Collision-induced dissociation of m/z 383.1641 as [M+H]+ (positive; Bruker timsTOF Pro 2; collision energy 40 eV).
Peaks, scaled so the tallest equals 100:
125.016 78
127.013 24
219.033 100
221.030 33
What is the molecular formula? C21H23ClN4O
Write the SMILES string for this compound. n1(Cc2ccccc2Cl)cc(C(=O)NCC(c2ccccc2)N(C)C)cn1
Compound: 1-[(2-chlorophenyl)methyl]-N-[2-(dimethylamino)-2-phenylethyl]-1H-pyrazole-4-carboxamide
